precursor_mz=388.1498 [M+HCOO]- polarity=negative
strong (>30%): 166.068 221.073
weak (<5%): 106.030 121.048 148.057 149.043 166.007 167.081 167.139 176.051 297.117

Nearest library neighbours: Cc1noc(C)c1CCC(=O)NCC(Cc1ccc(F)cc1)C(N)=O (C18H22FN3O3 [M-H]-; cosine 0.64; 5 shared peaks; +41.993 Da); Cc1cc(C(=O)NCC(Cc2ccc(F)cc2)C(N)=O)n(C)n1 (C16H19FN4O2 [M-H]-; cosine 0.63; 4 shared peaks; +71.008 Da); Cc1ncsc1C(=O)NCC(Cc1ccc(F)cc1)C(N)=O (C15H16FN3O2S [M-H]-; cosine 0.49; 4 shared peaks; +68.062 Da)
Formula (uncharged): C16H20F3N3O2
Structure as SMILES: NC(=O)C(CNC(=O)N1CCC(F)(F)CC1)Cc1ccc(F)cc1
MS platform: Bruker timsTOF Pro 2
Which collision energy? 40 eV
Collision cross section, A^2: 186.6
